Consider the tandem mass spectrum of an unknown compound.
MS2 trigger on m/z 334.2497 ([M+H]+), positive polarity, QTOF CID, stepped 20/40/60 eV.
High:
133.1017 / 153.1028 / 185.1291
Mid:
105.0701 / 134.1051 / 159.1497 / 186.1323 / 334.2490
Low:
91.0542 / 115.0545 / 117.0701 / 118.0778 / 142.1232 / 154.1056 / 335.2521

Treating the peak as [M+H]+ leaves a neutral of 334.2497 - 1.0073 = 333.2424 Da.
Entry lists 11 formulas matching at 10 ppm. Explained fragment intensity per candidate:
C12H31N9S +0.3 ppm, 45%
C16H32FN3O3 -1.0 ppm, 49%
C19H31N3O2 +2.4 ppm, 92%
C16H35N3O2S -7.7 ppm, 52%
Looks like C19H31N3O2 is the answer: fragments fit, +2.4 ppm, RDBE 6.
Major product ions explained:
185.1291 C9H17N2O2+, loss of C10H15N
159.1497 C8H19N2O+, loss of C11H13NO
153.1028 C8H13N2O+, loss of C11H19NO
142.1232 C8H16NO+, loss of C11H16N2O
133.1017 C10H13+, loss of C9H19N3O2
105.0701 C8H9+, loss of C11H23N3O2
91.0542 C7H7+, loss of C12H25N3O2; benzyl/tropylium
Annotated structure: 3-{[1-(2-methoxyethyl)pyrrolidin-3-yl]methyl}-1-[(2,4,6-trimethylphenyl)methyl]urea (C19H31N3O2), C(=O)(NCc1c(C)cc(C)cc1C)NCC1CCN(CCOC)C1
